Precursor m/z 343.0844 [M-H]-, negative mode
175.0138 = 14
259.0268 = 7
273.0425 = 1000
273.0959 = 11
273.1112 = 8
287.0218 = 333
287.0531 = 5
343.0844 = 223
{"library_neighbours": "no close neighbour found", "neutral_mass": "344.0928", "formula": "C18H17ClN2O3", "groups": "amide; lactam; benzene ring; aryl chloride", "smiles": "CC1(C)COc2cc(NC(=O)c3cccc(Cl)c3)ccc2NC1=O", "instrument": "Orbitrap ID-X", "collision_energy": "30% (normalized)"}
